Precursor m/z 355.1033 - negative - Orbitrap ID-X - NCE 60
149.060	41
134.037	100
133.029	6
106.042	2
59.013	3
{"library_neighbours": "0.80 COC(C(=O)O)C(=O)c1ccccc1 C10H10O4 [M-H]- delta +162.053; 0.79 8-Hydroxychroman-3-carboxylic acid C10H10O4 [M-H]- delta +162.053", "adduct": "[M-H]-", "formula": "C16H20O9", "class": "Carbohydrates and carbohydrate conjugates", "name": "2-beta-D-Glucopyranosyloxy-4-methoxy-cis-cinnamic acid", "smiles": "COc1ccc(C=CC(=O)O)c(OC2OC(CO)C(O)C(O)C2O)c1", "main_family": "Asteraceae"}
